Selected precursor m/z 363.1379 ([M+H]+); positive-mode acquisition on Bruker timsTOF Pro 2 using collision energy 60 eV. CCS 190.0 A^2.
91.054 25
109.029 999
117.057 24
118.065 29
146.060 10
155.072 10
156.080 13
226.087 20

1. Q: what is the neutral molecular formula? C18H22N2O4S
2. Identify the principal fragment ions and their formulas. 109.029 C6H5O2+
3. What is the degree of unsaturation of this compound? 9
4. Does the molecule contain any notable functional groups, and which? amide; sulfonamide; benzene ring; furan
5. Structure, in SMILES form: C(=O)(c1ccc(C)o1)N1CCc2cc(S(=O)(=O)N(CC)CC)ccc21
